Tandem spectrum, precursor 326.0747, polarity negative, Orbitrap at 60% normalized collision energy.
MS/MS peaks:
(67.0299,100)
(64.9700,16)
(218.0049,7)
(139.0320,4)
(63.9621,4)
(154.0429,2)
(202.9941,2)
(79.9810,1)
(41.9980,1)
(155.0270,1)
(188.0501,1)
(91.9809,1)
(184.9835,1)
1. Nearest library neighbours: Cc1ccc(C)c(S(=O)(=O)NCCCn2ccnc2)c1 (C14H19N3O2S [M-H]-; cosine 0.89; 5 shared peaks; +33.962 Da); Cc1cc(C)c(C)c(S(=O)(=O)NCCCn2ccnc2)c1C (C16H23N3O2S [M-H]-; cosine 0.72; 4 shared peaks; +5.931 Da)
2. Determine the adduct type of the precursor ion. [M-H]-
3. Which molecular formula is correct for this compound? C14H18ClN3O2S
4. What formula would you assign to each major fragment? 218.0049 C8H9ClNO2S-; 67.0299 C3H3N2-; 64.9700 HO2S-
5. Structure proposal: C(CNS(=O)(=O)c1cc(C)c(Cl)cc1C)Cn1ccnc1
